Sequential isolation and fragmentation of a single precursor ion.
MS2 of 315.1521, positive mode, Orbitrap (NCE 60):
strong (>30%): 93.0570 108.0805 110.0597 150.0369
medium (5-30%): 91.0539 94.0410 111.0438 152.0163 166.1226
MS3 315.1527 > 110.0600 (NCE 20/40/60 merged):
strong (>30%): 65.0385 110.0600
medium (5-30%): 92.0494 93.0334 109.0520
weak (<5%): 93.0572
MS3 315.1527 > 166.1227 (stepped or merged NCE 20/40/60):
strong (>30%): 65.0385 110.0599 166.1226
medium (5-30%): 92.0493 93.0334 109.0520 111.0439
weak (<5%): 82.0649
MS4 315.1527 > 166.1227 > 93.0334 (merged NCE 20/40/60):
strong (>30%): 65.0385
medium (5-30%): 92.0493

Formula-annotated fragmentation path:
C18H23N2OS+ -(C12H15NS)-> C6H8NO+
C18H23N2OS+ -(C8H7NS)-> C10H16NO+ -(C4H11N)-> C6H5O+
1. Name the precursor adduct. [M+H]+
2. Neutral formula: C18H22N2OS
3. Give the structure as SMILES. CCCCOc1ccc(NC(=S)Nc2ccc(C)cc2)cc1
